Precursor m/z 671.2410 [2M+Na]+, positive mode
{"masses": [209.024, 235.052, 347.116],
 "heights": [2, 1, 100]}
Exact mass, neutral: 324.1256
So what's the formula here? C14H20N4O3S
Parent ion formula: C28H40N8NaO6S2+
From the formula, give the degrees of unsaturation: 7
Give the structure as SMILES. C12CCN(C(=O)COc3nsnc3N3CCOCC3)CC1C2
MS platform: Bruker timsTOF Pro 2
Which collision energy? 40 eV
Collision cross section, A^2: 242.4
